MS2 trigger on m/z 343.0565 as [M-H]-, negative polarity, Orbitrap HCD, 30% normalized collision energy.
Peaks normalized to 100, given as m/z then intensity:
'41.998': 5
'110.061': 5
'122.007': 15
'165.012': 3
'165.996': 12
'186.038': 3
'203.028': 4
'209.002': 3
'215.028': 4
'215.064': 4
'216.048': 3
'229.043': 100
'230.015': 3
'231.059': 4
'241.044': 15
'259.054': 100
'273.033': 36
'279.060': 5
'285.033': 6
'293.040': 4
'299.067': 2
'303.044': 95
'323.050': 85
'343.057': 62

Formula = C14H14F2N2O4S
Smiles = C1(F)(F)CCOCCC1NC(=O)c1cc2sc(C(=O)O)cc2[nH]1
